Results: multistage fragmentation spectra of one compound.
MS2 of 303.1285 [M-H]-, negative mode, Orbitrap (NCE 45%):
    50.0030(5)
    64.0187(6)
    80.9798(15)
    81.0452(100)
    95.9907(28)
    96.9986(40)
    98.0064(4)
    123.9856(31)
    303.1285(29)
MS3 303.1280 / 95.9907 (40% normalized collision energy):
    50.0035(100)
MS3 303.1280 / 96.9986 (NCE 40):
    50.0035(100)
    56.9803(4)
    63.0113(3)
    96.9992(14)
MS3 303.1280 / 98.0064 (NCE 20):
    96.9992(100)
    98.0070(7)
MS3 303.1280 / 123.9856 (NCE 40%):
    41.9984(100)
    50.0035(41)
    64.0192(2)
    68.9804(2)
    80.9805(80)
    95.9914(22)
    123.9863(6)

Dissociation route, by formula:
C15H19N4OS-, minus C11H17N3O gives C4H2NS-
C15H19N4OS-, minus C11H16N3O gives C4H3NS-
C15H19N4OS-, minus C11H15N3O gives C4H4NS-
C15H19N4OS-, minus C10H17N3 gives C5H2NOS-
FORMULA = C15H20N4OS
SMILES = C1CC(Cn2ccnc2C)CCN1C(=O)Nc1cccs1
